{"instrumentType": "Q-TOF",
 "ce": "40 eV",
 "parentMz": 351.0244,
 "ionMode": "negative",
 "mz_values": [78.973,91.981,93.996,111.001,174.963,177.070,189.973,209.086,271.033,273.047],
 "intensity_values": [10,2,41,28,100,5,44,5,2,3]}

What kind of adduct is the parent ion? [M-H]-. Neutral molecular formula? C12H17ClN2O4S2. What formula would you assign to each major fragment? 189.973 C6H5ClNO2S-, 174.963 C6H4ClO2S-, 93.996 CH4NO2S-. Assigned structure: CS(=O)(=O)NC1CCCN(S(=O)(=O)c2cccc(Cl)c2)C1.
